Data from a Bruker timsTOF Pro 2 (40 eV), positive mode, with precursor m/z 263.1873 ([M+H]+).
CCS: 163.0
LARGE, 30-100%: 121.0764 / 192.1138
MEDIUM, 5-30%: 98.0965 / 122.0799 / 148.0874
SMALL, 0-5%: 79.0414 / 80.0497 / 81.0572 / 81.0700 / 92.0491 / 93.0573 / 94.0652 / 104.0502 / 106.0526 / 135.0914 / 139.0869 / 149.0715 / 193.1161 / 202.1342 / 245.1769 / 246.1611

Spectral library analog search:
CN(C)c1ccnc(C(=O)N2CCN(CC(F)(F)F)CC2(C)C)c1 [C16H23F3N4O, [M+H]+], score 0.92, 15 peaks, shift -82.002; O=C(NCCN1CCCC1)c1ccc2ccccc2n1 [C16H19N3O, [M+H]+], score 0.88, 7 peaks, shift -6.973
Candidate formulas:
C11H23FN4O2 (-1.8 ppm), C14H22N4O (+2.5 ppm), C14H30S2 (+4.3 ppm), C13H26O5 (+7.6 ppm), C7H19FN10 (+8.4 ppm); 7 CHNOPSFCl formulas within 10 ppm
Molecular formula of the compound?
C14H22N4O
Connectivity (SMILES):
C(=O)(c1cc(N(C)C)ccn1)N1CCNC(C)(C)C1
